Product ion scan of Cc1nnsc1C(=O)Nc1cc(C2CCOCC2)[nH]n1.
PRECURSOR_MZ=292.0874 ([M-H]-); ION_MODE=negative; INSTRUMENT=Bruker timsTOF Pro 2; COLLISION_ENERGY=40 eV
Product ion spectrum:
abundant, over 30%: m/z 192.0779,162.0673 [C8H8N3O-]
less abundant, 5 to 30%: m/z 174.0674,70.9970,147.0439,202.0987
low abundance, up to 5%: m/z 204.1118,174.1024,121.0758 [C7H9N2-],176.0799 [C9H10N3O-]
CCS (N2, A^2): 171.2
